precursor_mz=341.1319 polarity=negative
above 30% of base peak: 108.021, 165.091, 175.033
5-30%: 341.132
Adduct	[M-H]-
Neutral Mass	342.1402
Formula	C19H22N2O2S
Fragments	175.033 C9H7N2S-, 165.091 C10H13O2-, 108.021 C6H4O2-
Smiles	c1ccc2nc(SCCOc3ccc(OC(C)CC)cc3)[nH]c2c1
Instrument	Orbitrap ID-X
Collision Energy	15% (normalized)
